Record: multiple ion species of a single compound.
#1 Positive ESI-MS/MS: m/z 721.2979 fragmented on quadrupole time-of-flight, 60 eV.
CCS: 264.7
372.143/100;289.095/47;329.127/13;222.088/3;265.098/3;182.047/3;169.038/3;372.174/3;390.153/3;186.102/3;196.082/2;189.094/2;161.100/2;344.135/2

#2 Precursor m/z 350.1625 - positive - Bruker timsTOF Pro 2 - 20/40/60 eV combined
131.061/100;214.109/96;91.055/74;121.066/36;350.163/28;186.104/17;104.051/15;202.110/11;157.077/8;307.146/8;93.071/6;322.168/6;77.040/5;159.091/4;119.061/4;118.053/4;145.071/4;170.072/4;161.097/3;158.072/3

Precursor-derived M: 349.1543 from 721.2979 as [2M+Na]+; 349.1552 from 350.1625 as [M+H]+.
{"formula": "C19H19N5O2", "fragments": "from the [M+H]+ precursor, 214.109 C11H12N5+, 202.110 C10H12N5+, 121.066 C8H9O+, 104.051 C7H6N+, 91.055 C7H7+", "smiles": "Cc1ccccc1OCC(=O)Nc1ccccc1-c1nnnn1C1CC1", "name": "N-[2-(1-cyclopropyl-1H-1,2,3,4-tetrazol-5-yl)phenyl]-2-(2-methylphenoxy)acetamide"}
